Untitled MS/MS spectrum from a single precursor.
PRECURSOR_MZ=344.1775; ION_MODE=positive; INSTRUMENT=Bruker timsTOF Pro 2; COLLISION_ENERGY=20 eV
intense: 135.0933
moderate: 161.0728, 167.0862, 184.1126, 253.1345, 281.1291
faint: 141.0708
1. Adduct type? [M+H]+
2. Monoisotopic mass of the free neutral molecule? 343.1696
3. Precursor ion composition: C19H23FN3O2+
4. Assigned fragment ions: 281.1291 C17H17N2O2+; 184.1126 C13H14N+; 161.0728 C6H10FN2O2+; 135.0933 C5H12FN2O+
5. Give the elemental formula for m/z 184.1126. C13H14N+
6. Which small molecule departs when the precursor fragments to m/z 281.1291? C2H6FN
7. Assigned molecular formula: C19H22FN3O2
8. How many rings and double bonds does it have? 10
9. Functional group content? amide, urea, benzene ring
10. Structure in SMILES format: C1(NC(=O)NC(C)C(=O)NCCF)CC1c1ccc2ccccc2c1
